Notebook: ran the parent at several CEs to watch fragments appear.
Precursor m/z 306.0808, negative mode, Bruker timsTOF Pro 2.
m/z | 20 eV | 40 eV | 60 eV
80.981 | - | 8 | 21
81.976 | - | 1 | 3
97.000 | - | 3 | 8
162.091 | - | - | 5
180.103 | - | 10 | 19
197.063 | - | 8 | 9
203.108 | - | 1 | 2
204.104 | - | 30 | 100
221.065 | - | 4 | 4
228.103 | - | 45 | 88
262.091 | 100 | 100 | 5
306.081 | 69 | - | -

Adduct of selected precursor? [M-H]-
Fragmentation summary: 262.091 C14H16NO2S-; 180.103 C10H14NO2-; 80.981 C4HS-
Based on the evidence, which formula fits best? C15H17NO4S
Please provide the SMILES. O=C(O)c1csc(NC(=O)C23CC4CC(CC(C4)O2)C3)c1
